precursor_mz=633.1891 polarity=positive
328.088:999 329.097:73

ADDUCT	[2M+Na]+
FORMULA	C12H14F3N3O3
INSTRUMENT	Bruker timsTOF Pro 2
COLLISION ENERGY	20/40 eV combined
CCS	220.0
